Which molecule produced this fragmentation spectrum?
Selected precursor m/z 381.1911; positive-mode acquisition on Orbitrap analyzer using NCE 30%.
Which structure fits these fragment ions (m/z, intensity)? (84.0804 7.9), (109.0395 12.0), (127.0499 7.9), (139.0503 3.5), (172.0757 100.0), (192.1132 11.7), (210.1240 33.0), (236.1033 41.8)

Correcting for [M+H]+, the parent compound comes out at 381.1911 - 1.0073 = 380.1838 Da.
At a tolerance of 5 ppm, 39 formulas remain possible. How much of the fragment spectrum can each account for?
C15H25N8O2P 0.0 ppm, 81%
C21H24N4O3 -2.7 ppm, 100%
C12H26FN8O3P -3.0 ppm, 100%
C13H26ClFN8O2 -3.4 ppm, 95%
C14H24N10OS -4.5 ppm, 95%
Coverage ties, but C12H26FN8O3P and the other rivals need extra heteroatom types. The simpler C21H24N4O3 is right (-2.7 ppm; RDBE 12).
Candidate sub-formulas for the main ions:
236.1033 C11H14N3O3+, loss of C10H11N
210.1240 C10H16N3O2+, loss of C11H9NO
192.1132 C10H14N3O+, loss of C11H11NO2
172.0757 C11H10NO+, loss of C10H15N3O2
109.0395 C5H5N2O+, loss of C16H20N2O2
Candidate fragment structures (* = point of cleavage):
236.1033 *C(=O)N1CCC(n2ncc(C(=O)O)c2C)CC1
210.1240 *N1CCC(n2ncc(C(=O)O)c2C)CC1
172.0757 *C(=O)c1cc2c(C)cc(C)cc2[nH]1
109.0395 *C(=O)c1cnn(*)c1C
The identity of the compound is Cc1cc(C)c2cc(C(=O)N3CCC(n4ncc(C(=O)O)c4C)CC3)[nH]c2c1, formula C21H24N4O3.
